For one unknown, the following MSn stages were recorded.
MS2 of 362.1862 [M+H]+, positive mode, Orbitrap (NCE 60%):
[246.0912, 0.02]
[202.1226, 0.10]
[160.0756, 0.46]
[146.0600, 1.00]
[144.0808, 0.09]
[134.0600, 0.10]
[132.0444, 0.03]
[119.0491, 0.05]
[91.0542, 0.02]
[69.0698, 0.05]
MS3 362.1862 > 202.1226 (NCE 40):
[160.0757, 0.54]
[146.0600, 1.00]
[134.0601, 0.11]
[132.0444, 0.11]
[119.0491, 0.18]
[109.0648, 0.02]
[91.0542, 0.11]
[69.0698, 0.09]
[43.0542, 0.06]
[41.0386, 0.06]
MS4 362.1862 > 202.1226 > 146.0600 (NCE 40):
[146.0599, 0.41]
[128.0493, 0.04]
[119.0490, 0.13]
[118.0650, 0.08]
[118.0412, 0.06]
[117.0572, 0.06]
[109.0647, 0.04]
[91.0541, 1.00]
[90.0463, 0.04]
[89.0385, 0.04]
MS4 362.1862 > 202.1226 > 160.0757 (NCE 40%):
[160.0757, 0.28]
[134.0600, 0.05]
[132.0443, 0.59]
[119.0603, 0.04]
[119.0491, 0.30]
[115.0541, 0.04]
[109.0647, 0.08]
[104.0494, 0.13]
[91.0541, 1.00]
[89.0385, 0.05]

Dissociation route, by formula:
C22H24N3O2+ -(C9H8N2O)-> C13H16NO+ -(C4H8)-> C9H8NO+
C22H24N3O2+ -(C9H8N2O)-> C13H16NO+ -(C3H6)-> C10H10NO+
FORMULA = C22H23N3O2
SMILES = c1(NC(=O)C(CC(C)C)N2Cc3ccccc3C2=O)cccc2[nH]ccc12
